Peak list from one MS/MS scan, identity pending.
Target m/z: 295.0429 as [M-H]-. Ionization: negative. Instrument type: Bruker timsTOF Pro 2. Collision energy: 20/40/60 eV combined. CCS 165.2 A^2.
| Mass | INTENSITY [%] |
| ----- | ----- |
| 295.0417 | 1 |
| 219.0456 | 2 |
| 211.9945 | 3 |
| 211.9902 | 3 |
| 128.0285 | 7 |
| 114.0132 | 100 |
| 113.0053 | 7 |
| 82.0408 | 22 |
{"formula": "C12H13ClN4OS", "groups": "amide; thioether; benzene ring; aryl chloride", "smiles": "c1nnc(SCC(=O)NCc2ccc(Cl)cc2)n1C"}
